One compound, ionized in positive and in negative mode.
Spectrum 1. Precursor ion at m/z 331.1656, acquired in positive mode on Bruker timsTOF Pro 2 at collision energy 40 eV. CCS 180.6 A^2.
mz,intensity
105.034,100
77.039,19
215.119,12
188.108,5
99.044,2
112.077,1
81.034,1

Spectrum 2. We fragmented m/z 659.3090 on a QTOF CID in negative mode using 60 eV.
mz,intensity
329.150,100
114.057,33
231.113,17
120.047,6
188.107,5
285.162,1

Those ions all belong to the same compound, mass 330.1583 from 331.1656 as [M+H]+, 330.1581 from 659.3090 as [2M-H]-.
formula: C18H22N2O4
fragments: from the [M+H]+ precursor, 215.119 C13H15N2O+; 188.108 C12H14NO+; 105.034 C7H5O+; 77.039 C6H5+
smiles: O=C(NCC1(C(=O)O)CC1)C1CCN(C(=O)c2ccccc2)CC1
